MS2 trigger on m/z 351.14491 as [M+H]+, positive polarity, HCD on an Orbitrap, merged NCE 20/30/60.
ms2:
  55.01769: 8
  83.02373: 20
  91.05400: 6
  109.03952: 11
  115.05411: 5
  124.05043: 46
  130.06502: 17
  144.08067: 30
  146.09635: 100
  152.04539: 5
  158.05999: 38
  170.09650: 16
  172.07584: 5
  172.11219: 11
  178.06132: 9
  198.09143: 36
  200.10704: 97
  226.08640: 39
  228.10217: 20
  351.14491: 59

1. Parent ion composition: C19H19N4O3+
2. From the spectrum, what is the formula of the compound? C19H18N4O3
3. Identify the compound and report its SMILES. Cc1nc(-c2noc(C3CC(=O)N(c4ccc5c(c4)CCC5)C3)n2)co1
